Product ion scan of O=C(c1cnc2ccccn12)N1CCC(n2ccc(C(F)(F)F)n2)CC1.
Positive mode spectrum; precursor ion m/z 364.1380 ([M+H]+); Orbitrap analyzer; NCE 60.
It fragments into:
67.054 92 [C5H7+]
96.044 152 [C5H6NO+]
119.060 270 [C7H7N2+]
145.040 507 [C8H5N2O+]
146.071 44 [C8H8N3+]
147.055 106 [C8H7N2O+]
174.066 999 [C9H8N3O+]
228.114 111 [C13H14N3O+]
